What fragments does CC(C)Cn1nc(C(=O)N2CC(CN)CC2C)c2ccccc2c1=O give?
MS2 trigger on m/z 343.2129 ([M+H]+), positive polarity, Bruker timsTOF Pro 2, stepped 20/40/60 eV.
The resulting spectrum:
abundant, 30-100% | 130.029	229.097	343.213
less abundant, 5-30% | 81.070	90.034	102.034	117.045	145.040	159.056	173.035	326.186
low abundance, 0-5% | 98.097
CCS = 181.0
